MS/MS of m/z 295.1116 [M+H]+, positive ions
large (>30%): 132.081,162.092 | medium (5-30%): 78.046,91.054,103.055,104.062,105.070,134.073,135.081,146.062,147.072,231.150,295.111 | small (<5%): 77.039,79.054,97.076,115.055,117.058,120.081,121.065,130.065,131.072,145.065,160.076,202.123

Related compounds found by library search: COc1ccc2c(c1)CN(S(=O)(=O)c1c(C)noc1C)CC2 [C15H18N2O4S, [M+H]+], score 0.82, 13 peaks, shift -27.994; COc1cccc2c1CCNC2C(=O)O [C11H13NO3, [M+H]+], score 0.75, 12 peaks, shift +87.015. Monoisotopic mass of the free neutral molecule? 294.1038. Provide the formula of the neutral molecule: C14H18N2O3S. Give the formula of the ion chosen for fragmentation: C14H19N2O3S+. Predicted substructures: methoxy, nitrile, sulfonamide, benzene ring. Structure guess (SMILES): COc1cccc2c1CCN(S(=O)(=O)CCCC#N)C2. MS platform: Bruker timsTOF Pro 2. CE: 20/40/60 eV combined. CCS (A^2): 163.1.
